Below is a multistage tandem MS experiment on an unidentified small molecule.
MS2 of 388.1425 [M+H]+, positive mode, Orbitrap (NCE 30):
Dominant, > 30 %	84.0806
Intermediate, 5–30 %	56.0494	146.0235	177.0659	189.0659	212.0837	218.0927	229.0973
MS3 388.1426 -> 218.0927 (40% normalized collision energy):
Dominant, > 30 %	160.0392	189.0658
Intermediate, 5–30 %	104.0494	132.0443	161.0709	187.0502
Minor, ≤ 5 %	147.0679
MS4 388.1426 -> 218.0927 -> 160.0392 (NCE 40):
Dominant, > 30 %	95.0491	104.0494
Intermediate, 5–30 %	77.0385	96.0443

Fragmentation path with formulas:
C20H23ClN3O3+ -(C9H11ClO)-> C11H12N3O2+ -(C2H6N2)-> C9H6NO2+
1. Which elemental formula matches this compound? C20H22ClN3O3
2. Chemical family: Benzene and substituted derivatives / N-phenylureas
3. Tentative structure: CNC(=O)c1cccc(NC(=O)N2CCC(Oc3ccccc3Cl)CC2)c1
